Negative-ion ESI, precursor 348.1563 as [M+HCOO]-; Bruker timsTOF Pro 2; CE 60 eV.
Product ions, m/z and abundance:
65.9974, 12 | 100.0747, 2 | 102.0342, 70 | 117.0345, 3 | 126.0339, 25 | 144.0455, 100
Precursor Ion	C17H22N3O5-
Fragments	144.0455 C9H6NO-; 126.0339 C9H4N-; 65.9974 C3NO-
Formula	C16H21N3O3
Smiles	CC(C)C(CO)NC(=O)NCc1cc(-c2ccccc2)on1
